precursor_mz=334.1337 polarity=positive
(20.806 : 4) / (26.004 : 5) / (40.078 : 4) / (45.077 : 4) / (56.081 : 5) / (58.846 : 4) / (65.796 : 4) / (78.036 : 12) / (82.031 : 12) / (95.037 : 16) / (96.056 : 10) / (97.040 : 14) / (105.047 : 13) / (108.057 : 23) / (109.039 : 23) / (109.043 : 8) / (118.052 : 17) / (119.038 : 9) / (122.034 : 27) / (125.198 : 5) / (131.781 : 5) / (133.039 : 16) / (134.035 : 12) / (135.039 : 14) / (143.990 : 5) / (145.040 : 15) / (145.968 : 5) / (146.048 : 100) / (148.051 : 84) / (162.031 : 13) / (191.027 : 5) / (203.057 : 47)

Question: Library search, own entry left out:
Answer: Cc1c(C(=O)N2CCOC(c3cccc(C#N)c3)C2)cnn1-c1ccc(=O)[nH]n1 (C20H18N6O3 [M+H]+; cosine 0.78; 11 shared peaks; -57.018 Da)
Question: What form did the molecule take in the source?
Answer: [M+H]+
Question: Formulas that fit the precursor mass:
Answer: C11H22ClF2N3O4 (-0.8 ppm), C15H19N5O2S (+1.4 ppm), C9H24ClN5O4S (+8.0 ppm); 55 CHNOPSFCl formulas within 10 ppm
Question: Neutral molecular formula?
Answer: C15H19N5O2S
Question: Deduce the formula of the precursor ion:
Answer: C15H20N5O2S+
Question: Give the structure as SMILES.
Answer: c1(C(=O)NC2CCSC(C)C2)cnn(-c2ccc(=O)[nH]n2)c1C
Question: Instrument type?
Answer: Bruker timsTOF Pro 2
Question: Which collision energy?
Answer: 60 eV
Question: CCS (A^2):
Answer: 268.9
